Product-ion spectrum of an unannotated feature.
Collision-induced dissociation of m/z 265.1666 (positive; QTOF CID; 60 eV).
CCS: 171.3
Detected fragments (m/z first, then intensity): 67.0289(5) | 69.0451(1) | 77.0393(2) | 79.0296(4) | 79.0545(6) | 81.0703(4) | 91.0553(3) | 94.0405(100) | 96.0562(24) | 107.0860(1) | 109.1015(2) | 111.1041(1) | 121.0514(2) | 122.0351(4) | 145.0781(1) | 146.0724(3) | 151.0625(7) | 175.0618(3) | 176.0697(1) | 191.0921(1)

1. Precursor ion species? [M+H]+
2. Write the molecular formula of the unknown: C13H20N4O2
3. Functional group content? amide
4. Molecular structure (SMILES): C1C(NC(=O)c2nccnc2N)C(C)(C)OC1(C)C
